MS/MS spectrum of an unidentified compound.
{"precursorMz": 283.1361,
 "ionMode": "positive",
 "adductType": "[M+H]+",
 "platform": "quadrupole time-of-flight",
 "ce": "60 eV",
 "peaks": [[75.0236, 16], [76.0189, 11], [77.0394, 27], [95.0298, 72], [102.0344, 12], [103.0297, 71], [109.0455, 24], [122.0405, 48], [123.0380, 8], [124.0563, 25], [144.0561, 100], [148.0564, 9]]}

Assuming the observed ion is [M+H]+, M is 283.1361 - 1.0073 = 282.1288 Da.
Accurate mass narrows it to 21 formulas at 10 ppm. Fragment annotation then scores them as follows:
C13H16F2N4O -1.4 ppm, 98%
C16H15FN4 +2.7 ppm, 98%
C13H19FN4S -9.3 ppm, 98%
Tie-break: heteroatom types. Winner C16H15FN4 (+2.7 ppm, RDBE 11); runner-up C13H16F2N4O needs more element kinds.
Formulas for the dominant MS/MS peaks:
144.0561 C8H6N3+, loss of C8H10FN
122.0405 C7H5FN+, loss of C9H11N3
103.0297 C6H3N2+, loss of C10H13FN2
95.0298 C6H4F+, loss of C10H12N4
77.0394 C6H5+, loss of C10H11FN4; phenyl
So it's N#Cc1ccc(NC2CCN(c3ccccc3F)C2)nc1, which fits C16H15FN4.
Note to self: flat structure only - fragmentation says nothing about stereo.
